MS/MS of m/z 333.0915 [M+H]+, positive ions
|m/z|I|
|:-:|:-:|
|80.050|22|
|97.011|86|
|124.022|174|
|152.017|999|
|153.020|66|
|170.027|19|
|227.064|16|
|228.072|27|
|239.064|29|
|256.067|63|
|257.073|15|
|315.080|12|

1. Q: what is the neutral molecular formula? C16H16N2O4S
2. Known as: 2-[4-(2-cyclopropyl-1,3-thiazole-4-amido)-3-methylphenoxy]acetic acid
3. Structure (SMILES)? Cc1cc(OCC(=O)O)ccc1NC(=O)c1csc(C2CC2)n1
4. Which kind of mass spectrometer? Bruker timsTOF Pro 2
5. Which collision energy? 40 eV
